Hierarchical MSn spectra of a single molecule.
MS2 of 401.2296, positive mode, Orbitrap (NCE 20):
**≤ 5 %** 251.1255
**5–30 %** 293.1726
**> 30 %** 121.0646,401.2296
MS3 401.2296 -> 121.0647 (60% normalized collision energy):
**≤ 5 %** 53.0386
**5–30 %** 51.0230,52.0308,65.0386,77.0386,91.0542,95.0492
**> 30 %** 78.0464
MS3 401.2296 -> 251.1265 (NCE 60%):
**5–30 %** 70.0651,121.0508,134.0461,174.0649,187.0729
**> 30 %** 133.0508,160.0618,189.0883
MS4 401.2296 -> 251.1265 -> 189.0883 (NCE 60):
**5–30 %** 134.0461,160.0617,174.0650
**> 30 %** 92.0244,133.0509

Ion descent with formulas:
C20H29N6O3+ -(C12H20N6O2)-> C8H9O+
Question: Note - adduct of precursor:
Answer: [M+H]+
Question: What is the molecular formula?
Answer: C20H28N6O3
Question: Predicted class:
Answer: Purines and purine derivatives
Question: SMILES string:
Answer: C(O)CN(CCO)c1nc(NCc2ccc(OC)cc2)c2ncn(C(C)C)c2n1
